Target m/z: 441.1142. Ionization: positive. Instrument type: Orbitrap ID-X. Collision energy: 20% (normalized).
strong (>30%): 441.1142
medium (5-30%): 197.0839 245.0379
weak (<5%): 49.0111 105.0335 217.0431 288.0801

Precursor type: [M+H]+. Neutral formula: C22H21ClN4O2S. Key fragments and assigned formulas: 288.0801 C14H14N3O2S+, 245.0379 C12H9N2O2S+, 197.0839 C10H14ClN2+. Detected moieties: amide, aniline nitrogen, benzene ring, piperazine, thiazole, aryl chloride. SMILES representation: O=C(Nc1nc(CC(=O)N2CCN(c3ccccc3Cl)CC2)cs1)c1ccccc1.
